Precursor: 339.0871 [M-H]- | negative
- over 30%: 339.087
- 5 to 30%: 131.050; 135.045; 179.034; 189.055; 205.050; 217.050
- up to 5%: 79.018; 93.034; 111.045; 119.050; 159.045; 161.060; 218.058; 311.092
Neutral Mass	340.0947
Candidate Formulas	C19H16O6 (-0.9 ppm), C14H17ClN4O4 (+1.6 ppm), C10H10F2N10O2 (-3.7 ppm); 47 CHNOPSFCl formulas within 5 ppm
Formula	C19H16O6
Fragments	311.092 C18H15O5-; 217.050 C12H9O4-; 205.050 C11H9O4-; 189.055 C11H9O3-; 135.045 C8H7O2-; 79.018 C5H3O-
Neutral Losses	CO (carbon monoxide) to 311.092
Class	Homoisoflavonoids
Name	Methylophiopogonone A
Smiles	Cc1c(O)c(C)c2occ(Cc3ccc4c(c3)OCO4)c(=O)c2c1O
Reported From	Ophiopogon japonicus
Instrument	Orbitrap ID-X
Collision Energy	NCE 20/60 merged
